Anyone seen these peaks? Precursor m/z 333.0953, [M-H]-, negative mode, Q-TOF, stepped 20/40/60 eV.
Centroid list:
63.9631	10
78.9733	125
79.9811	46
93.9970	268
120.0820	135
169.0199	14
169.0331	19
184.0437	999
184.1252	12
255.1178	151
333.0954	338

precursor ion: C13H21N2O4S2-
formula: C13H22N2O4S2
rdbe: 4
smiles: c1cc(S(=O)(=O)NCC(C)(C)NS(C)(=O)=O)ccc1CC
